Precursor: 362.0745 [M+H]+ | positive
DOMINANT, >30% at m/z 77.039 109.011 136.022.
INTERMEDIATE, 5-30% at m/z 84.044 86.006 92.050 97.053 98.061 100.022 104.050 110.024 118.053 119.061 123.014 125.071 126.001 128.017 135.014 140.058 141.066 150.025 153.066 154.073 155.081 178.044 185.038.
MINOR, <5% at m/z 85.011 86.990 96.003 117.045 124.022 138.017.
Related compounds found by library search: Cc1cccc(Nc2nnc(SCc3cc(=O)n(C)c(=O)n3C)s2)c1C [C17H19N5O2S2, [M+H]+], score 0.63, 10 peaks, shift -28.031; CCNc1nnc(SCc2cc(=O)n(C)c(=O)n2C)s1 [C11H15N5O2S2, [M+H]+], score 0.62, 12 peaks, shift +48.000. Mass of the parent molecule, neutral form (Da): 361.0667. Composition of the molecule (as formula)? C15H15N5O2S2. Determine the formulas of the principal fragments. 141.066 C6H9N2O2+, 125.071 C6H9N2O+, 77.039 C6H5+. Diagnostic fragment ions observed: 77.039 = phenyl. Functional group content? aniline nitrogen; thioether; benzene ring; pyrimidine. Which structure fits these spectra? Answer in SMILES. Cn1c(CSc2nnc(Nc3ccccc3)s2)cc(=O)n(C)c1=O. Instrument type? Bruker timsTOF Pro 2. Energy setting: 60 eV. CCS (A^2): 177.7.
